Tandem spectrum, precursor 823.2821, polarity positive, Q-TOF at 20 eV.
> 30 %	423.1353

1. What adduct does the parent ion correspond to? [2M+Na]+
2. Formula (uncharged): C21H24N2O4S
